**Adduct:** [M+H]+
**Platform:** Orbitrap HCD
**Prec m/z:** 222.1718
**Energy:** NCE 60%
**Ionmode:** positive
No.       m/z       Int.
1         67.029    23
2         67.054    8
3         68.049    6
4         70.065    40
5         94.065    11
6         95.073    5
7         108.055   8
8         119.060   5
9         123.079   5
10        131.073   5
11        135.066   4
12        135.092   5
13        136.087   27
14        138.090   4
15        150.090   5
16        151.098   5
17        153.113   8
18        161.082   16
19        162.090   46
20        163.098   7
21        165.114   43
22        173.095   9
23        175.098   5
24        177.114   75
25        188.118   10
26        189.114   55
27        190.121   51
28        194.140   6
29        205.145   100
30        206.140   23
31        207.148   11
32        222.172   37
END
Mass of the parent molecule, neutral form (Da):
221.1640
Precursor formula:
C11H20N5+
Key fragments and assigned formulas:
205.145 C11H17N4+, 189.114 C10H13N4+, 177.114 C9H13N4+
Which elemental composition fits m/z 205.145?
C11H17N4+
In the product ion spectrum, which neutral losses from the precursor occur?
H3N (ammonia) to 205.145
Structurally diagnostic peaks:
70.065 = pyrrolinium (proline/pyrrolidine immonium)
What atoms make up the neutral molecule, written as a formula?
C11H19N5
RDB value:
5
Predicted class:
Organonitrogen compounds / Amines
Substructures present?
primary amine, aniline nitrogen, pyrrolidine, pyrimidine
Which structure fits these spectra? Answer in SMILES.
CC(C)c1cc(N2CCC(N)C2)nc(N)n1
